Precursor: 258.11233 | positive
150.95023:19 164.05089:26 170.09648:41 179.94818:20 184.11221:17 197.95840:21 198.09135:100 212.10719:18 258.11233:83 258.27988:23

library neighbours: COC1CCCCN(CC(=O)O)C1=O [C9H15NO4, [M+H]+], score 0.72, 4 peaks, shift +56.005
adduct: [M+H-H2O]+
formula: C15H17NO4
fragments: 212.10719 C14H14NO+, 198.09135 C13H12NO+, 184.11221 C13H14N+, 170.09648 C12H12N+
class: Amino acids, peptides, and analogues
smiles: O=Cc1ccc(NC(C=CC=CCO)CC(=O)O)cc1
instrument: Orbitrap ID-X
collision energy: 20% (normalized)
